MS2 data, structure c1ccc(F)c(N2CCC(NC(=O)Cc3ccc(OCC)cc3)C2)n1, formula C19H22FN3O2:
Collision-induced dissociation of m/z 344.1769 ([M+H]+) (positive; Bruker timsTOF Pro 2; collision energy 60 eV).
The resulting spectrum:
165.082;13 <C9H10FN2+> | 163.067;3 <C9H8FN2+> | 150.059;7 <C8H7FN2+> | 137.051;6 <C7H6FN2+> | 135.081;2 <C9H11O+> | 125.051;10 <C6H6FN2+> | 123.036;4 <C6H4FN2+> | 113.051;2 <C5H6FN2+> | 107.049;100 <C7H7O+> | 96.025;15 <C5H3FN+> | 79.055;3 <C6H7+> | 77.039;12 <C6H5+>
